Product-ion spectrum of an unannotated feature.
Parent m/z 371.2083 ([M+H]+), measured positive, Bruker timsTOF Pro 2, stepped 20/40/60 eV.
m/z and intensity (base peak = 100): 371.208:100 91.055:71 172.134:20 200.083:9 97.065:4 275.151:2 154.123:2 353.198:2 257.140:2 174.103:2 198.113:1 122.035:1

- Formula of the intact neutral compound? C20H26N4O3
- What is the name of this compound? N-(1-benzyl-1H-pyrazol-4-yl)-2-methyl-1,9-dioxa-4-azaspiro[5.5]undecane-4-carboxamide
- SMILES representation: n1cc(NC(=O)N2CC(C)OC3(CCOCC3)C2)cn1Cc1ccccc1
